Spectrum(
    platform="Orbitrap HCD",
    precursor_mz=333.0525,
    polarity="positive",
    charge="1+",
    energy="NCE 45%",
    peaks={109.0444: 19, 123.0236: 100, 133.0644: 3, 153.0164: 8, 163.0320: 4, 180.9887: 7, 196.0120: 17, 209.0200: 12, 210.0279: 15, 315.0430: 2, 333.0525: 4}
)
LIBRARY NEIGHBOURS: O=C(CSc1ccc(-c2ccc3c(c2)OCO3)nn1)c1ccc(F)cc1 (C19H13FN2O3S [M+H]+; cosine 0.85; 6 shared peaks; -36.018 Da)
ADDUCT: [M+H]+
FORMULA: C16H13FN2OS2
FRAGMENTS: 210.0279 C9H10N2S2+; 209.0200 C9H9N2S2+; 196.0120 C8H8N2S2+; 180.9887 C7H5N2S2+; 163.0320 C8H7N2S+; 153.0164 C8H6FS+; 123.0236 C7H4FO+; 109.0444 C7H6F+
GROUPS: ketone, thioether, benzene ring, thiophene, pyrimidine, aryl fluoride
SMILES: CCc1cc2c(SCC(=O)c3ccc(F)cc3)ncnc2s1
